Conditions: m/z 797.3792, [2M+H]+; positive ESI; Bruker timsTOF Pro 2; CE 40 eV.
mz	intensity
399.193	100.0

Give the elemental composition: C23H22N6O
